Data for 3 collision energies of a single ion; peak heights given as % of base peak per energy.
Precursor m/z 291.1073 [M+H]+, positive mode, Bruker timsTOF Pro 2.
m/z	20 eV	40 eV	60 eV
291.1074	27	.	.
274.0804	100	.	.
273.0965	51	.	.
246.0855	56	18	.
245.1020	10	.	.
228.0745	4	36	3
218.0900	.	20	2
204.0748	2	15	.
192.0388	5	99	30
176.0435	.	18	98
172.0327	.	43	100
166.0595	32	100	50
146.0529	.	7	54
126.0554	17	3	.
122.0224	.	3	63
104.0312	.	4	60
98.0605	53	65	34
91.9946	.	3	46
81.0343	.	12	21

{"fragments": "274.0804 C11H11F3N3O2+; 273.0965 C11H12F3N4O+; 246.0855 C10H11F3N3O+; 245.1020 C10H12F3N4+; 228.0745 C10H9F3N3+; 218.0900 C9H11F3N3+; 204.0748 C8H9F3N3+; 192.0388 C6H5F3N3O+", "formula": "C11H13F3N4O2", "smiles": "Cn1nc(NC(=O)C2CCC2C(N)=O)cc1C(F)(F)F"}
